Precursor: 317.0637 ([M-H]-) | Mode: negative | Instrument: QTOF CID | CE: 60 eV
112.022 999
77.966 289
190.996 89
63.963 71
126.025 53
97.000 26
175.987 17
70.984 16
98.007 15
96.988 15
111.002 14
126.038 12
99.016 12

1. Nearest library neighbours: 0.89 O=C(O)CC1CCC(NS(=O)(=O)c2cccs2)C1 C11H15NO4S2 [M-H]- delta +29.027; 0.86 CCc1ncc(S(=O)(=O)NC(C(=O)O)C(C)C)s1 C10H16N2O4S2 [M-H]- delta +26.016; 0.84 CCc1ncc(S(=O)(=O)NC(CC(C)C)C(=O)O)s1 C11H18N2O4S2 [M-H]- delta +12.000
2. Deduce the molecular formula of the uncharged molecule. C12H18N2O4S2
3. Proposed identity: 1-[(2-ethyl-1,3-thiazol-5-yl)sulfonyl]-6-methylpiperidine-3-carboxylic acid
4. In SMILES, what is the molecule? CCc1ncc(S(=O)(=O)N2CC(C(=O)O)CCC2C)s1
